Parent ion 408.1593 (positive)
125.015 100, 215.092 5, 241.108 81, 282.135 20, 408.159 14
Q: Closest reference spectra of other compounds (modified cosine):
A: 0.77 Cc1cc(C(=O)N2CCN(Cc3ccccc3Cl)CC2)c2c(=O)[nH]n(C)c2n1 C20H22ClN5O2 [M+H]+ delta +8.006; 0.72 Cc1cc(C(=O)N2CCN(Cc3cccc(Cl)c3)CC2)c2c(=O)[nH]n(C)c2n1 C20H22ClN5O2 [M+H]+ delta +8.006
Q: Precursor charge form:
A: [M+H]+
Q: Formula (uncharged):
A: C22H22ClN5O
Q: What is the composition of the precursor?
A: C22H23ClN5O+
Q: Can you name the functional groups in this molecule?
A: tertiary amine; benzene ring; pyridine; piperazine; furan; pyrimidine; aryl chloride
Q: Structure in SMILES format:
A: Cc1cc(C)c2c(n1)oc1c(N3CCN(Cc4ccc(Cl)cc4)CC3)ncnc12
Q: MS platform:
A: Orbitrap ID-X
Q: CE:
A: NCE 30
